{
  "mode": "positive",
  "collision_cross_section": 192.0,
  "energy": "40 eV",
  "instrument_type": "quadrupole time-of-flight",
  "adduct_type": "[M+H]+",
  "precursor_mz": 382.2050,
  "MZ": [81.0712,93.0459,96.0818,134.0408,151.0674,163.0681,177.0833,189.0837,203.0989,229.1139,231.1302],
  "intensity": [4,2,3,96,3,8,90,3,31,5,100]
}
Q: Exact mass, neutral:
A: 381.1965
Q: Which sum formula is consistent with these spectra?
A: C21H24FN5O
Q: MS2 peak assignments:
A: 231.1302 C14H16FN2+, 229.1139 C14H14FN2+, 203.0989 C12H12FN2+, 177.0833 C10H10FN2+, 163.0681 C9H8FN2+, 151.0674 C8H8FN2+, 134.0408 C8H5FN+, 81.0712 C6H9+
Q: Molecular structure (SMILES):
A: CC(=O)N(Cc1cncnc1)C1CCCN(Cc2ccc(F)cc2C#N)CC1
